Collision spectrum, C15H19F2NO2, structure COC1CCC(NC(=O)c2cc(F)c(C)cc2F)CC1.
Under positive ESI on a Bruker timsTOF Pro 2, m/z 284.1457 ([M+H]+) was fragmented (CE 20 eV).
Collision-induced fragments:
172.0575:100 252.1205:70 81.0705:40 155.0310:28 284.1471:8 113.0970:5
CCS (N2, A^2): 165.9
